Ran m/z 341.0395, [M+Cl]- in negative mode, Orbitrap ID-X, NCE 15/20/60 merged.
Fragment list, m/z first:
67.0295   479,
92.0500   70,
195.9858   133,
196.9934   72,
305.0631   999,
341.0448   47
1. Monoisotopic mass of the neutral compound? 306.0706
2. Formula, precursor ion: C14H15Cl2N4S-
3. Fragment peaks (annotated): 305.0631 C14H14ClN4S-; 92.0500 C6H6N-; 67.0295 C3H3N2-
4. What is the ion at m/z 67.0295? C3H3N2-
5. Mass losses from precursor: ClH (hydrogen chloride) to 305.0631
6. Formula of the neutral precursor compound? C14H15ClN4S
7. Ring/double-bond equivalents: 9
8. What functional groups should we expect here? benzene ring; imidazole; thiazole; aryl chloride
9. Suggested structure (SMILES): Cc1cc(Cl)cc2sc(NCCCn3ccnc3)nc12
